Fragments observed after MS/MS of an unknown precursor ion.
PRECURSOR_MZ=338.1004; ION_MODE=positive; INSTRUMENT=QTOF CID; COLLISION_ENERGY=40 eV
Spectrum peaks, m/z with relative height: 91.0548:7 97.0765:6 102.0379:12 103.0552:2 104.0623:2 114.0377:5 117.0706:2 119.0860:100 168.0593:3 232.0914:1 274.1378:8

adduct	[M+H]+
neutral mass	337.0919
precursor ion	C15H20N3O2S2+
fragments	119.0860 C9H11+; 91.0548 C7H7+
diagnostic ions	91.0548 = benzyl/tropylium
formula	C15H19N3O2S2
rdbe	8
groups	aniline nitrogen; benzene ring; pyrrolidine
smiles	Cc1cc(C)cc(CS(=O)(=O)c2nnc(N3CCCC3)s2)c1
